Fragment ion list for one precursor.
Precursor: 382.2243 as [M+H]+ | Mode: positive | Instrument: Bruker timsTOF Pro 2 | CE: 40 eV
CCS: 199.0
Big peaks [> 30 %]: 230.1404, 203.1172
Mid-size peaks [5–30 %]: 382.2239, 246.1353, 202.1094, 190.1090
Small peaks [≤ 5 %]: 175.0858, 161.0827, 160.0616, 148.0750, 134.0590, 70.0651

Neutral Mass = 381.2165
Precursor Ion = C21H28N5O2+
Fragments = 230.1404 C12H16N5+; 202.1094 C10H12N5+; 190.1090 C9H12N5+
Formula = C21H27N5O2
Rdbe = 11
Groups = alcohol, aniline nitrogen, benzene ring, pyrrolidine, imidazole, pyrimidine
Smiles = Cc1ccc(C)c(OCC(O)Cn2cnc3c(N4CCCC4)ncnc32)c1C
